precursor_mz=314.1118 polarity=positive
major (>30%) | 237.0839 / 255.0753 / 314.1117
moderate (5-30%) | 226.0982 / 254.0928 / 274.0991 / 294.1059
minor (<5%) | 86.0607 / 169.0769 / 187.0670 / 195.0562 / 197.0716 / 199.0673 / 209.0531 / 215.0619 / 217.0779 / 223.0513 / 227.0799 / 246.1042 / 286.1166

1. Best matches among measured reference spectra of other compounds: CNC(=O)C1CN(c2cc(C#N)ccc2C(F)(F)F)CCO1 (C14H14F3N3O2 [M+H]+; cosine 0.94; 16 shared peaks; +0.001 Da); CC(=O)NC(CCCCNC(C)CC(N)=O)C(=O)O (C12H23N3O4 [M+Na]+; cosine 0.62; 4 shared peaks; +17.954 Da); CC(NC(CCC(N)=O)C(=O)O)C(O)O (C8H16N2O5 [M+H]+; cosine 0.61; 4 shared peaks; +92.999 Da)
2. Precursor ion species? [M+H]+
3. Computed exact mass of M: 313.1038
4. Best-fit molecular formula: C14H14F3N3O2
5. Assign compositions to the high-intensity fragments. 294.1059 C14H14F2N3O2+, 274.0991 C14H13FN3O2+, 255.0753 C12H10F3N2O+, 254.0928 C14H12N3O2+, 237.0839 C12H11F2N2O+
6. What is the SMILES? CNC(=O)C1CN(c2ccc(C(F)(F)F)c(C#N)c2)CCO1
7. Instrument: Bruker timsTOF Pro 2
8. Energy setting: 20 eV
9. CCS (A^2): 164.1
